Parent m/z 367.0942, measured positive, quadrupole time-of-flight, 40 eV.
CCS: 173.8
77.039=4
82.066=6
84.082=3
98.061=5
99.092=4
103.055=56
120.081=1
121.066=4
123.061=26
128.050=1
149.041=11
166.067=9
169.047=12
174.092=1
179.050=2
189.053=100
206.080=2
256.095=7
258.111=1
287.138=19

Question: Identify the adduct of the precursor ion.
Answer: [M+H]+
Question: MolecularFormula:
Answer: C14H17F3N2O4S
Question: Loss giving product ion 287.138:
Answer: O3S
Question: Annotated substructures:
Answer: amide, sulfonamide, benzene ring, trifluoromethyl
Question: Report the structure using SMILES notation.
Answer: N(CCc1ccccc1OC(F)(F)F)C(=O)C1CCN(C)S1(=O)=O
